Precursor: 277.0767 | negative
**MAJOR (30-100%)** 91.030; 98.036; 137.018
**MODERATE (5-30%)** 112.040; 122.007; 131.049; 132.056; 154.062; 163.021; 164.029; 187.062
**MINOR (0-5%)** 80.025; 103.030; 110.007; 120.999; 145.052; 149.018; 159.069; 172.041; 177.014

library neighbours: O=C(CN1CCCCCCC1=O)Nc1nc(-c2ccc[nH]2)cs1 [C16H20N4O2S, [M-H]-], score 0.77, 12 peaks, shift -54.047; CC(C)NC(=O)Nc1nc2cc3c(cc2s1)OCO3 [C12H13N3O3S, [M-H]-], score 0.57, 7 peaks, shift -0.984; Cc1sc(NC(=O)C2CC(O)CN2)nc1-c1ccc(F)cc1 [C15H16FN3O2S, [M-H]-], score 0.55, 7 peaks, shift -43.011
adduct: [M-H]-
formula: C12H14N4O2S
precursor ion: C12H13N4O2S-
smiles: CCC(=O)NCC(=O)Nc1nc(-c2ccc[nH]2)cs1
instrument: Bruker timsTOF Pro 2
collision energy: 40 eV
ccs: 167.7
